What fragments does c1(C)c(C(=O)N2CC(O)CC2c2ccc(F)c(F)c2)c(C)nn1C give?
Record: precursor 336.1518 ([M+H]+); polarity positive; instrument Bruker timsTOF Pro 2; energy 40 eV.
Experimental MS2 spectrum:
ions <- data.frame(mz = c(86.0241, 109.0767, 111.0925, 122.0483, 127.0364, 137.0718, 141.0523, 145.0459, 164.0444, 165.0520, 196.1090, 336.1528),
  intensity = c(4.5, 2.9, 20.8, 2.1, 2.4, 100.0, 21.1, 3.4, 2.4, 13.8, 8.6, 14.8),
  ion = c("C3H4NO2+", NA, "C6H11N2+", NA, "C7H5F2+", NA, "C8H7F2+", NA, NA, "C10H7F2+", "C9H14N3O2+", "C17H20F2N3O2+"))
CCS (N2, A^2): 173.2
